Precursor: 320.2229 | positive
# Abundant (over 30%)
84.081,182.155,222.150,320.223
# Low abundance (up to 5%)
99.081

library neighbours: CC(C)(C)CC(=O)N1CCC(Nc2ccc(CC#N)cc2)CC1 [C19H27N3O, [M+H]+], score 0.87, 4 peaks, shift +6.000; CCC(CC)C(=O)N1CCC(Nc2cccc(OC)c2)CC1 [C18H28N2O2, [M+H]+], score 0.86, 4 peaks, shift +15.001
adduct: [M+H]+
formula: C19H29NO3
fragments: 222.150 C13H20NO2+, 182.155 C11H20NO+, 99.081 C6H11O+, 84.081 C5H10N+
diagnostic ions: 84.081 = tetrahydropyridinium (piperidine type)
groups: amide; benzene ring; piperidine
smiles: CCOc1ccccc1OC1CCN(C(=O)CC(C)(C)C)CC1
instrument: Bruker timsTOF Pro 2
collision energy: 20 eV
ccs: 180.4
